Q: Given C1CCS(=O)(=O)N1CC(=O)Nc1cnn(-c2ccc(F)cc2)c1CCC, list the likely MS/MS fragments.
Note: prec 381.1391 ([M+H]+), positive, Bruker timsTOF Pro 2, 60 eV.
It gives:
| m/z | rel. int. | ion |
|---|---|---|
| 134.028 | 100 | C4H8NO2S+ |
| 246.105 | 94 | C13H13FN3O+ |
| 203.096 | 45 |  |
| 164.088 | 30 |  |
| 217.066 | 30 |  |
| 122.041 | 29 |  |
| 204.057 | 26 | C10H7FN3O+ |
| 189.076 | 25 |  |
| 70.066 | 23 | C4H8N+ |
| 175.068 | 21 | C10H8FN2+ |
| 190.085 | 21 |  |
| 202.079 | 19 | C11H9FN3+ |
CCS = 188.4
